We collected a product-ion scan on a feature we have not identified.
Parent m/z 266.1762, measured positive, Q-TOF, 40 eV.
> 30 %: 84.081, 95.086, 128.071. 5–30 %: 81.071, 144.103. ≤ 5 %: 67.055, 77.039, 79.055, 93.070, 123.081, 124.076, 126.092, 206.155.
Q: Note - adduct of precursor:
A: [M+H]+
Q: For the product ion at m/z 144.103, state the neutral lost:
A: C8H10O
Q: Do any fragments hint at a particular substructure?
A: 84.081 = tetrahydropyridinium (piperidine type)
Q: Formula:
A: C15H23NO3
Q: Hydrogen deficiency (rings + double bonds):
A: 5
Q: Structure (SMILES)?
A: O=C(O)CC1CCCCN1C(=O)CC1=CCCCC1
